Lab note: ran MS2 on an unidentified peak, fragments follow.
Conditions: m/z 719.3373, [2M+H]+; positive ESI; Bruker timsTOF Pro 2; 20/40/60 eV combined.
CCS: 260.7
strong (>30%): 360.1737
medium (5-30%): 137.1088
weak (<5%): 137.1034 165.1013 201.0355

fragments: 165.1013 C9H13N2O+
formula: C19H22FN3O3
rdbe: 10
groups: carboxylic acid; amide; benzene ring; pyrazole; aryl fluoride
smiles: Cc1nn(C)c(C)c1C(C)C(=O)N1CCc2c(F)ccc(C(=O)O)c2C1
